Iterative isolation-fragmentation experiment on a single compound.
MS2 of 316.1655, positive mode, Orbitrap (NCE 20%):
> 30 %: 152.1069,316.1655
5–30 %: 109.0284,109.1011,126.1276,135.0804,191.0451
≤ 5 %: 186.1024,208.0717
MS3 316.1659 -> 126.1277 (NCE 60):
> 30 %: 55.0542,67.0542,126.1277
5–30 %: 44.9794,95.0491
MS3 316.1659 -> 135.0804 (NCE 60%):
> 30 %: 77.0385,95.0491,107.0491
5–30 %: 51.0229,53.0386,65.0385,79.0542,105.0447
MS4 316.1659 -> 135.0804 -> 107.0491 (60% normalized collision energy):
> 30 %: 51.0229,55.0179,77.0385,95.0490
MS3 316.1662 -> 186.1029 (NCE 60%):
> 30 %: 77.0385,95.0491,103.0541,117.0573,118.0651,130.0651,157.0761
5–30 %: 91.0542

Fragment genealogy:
C17H22N3O3+ -(C9H6N2O3)-> C8H16N+
C17H22N3O3+ -(C8H11N3O2)-> C9H11O+ -(C2H4)-> C7H7O+
C17H22N3O3+ -(C6H10O3)-> C11H12N3+
Adduct	[M+H]+
Formula	C17H21N3O3
Smiles	Cc1occc1-c1cc(NC(=O)N2CC3CCCCC3C2)no1
